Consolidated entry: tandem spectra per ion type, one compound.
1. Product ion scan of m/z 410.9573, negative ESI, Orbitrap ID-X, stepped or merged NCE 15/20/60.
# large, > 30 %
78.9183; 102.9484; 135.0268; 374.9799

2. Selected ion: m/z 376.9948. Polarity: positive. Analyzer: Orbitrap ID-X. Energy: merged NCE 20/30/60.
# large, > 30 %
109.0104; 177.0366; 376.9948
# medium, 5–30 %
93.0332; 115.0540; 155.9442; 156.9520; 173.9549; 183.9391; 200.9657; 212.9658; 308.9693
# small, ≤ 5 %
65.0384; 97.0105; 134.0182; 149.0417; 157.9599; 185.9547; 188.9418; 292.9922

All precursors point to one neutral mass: 375.9879 from 410.9573 as [M+Cl]-; 375.9875 from 376.9948 as [M+H]+.
Formula	C16H13BrN2O2S
Fragments	from the [M+Cl]- precursor, 374.9799 C16H12BrN2O2S-, 135.0268 C8H7S-, 78.9183 Br-
Smiles	O=C(NCC(c1ccsc1)c1ccco1)c1cncc(Br)c1
Name	5-bromo-N-[2-(furan-2-yl)-2-(thiophen-3-yl)ethyl]pyridine-3-carboxamide
